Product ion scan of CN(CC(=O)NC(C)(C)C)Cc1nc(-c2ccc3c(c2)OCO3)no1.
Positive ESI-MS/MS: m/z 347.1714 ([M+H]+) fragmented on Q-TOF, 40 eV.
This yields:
m/z|Relative|assignment
72.0450|4|C3H6NO+
73.0765|3|C3H9N2+
86.0968|6|C5H12N+
101.0717|100|C4H9N2O+
157.1347|16|C8H17N2O+
175.0508|35|C9H7N2O2+
CCS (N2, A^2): 185.9
